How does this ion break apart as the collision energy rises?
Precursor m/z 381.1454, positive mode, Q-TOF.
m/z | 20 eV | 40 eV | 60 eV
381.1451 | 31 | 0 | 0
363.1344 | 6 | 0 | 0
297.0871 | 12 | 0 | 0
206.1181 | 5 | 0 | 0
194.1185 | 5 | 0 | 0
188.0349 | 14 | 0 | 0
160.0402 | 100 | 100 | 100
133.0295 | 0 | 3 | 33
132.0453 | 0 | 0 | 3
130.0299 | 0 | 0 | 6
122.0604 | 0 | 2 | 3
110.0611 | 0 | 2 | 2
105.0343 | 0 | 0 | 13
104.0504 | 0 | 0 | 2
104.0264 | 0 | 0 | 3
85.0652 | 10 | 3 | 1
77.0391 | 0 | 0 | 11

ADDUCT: [M+H]+
FRAGMENTS: 297.0871 C16H13N2O4+, 188.0349 C10H6NO3+, 160.0402 C9H6NO2+, 133.0295 C8H5O2+, 105.0343 C7H5O+, 77.0391 C6H5+
FORMULA: C21H20N2O5
SMILES: O=C(CN1C(=O)c2ccccc2C1=O)Nc1cccc(OCC2CCCO2)c1
NAME: 2-(1,3-dioxo-2,3-dihydro-1H-isoindol-2-yl)-N-{3-[(oxolan-2-yl)methoxy]phenyl}acetamide
